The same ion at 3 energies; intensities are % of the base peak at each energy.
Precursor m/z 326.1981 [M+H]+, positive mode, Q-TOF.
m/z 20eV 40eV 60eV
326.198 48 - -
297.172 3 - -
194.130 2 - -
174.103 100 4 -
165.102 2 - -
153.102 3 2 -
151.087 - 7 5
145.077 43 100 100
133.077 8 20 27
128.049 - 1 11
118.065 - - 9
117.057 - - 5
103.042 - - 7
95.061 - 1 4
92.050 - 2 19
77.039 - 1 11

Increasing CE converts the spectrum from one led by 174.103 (C10H12N3+) to one led by 145.077 (C9H9N2+).
Question: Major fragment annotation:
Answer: 174.103 C10H12N3+, 145.077 C9H9N2+, 133.077 C8H9N2+, 128.049 C9H6N+, 92.050 C6H6N+, 77.039 C6H5+
Question: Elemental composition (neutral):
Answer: C18H23N5O
Question: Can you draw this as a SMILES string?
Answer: Cn1nccc1C1OCCC1CNCc1nc2ccccc2n1C
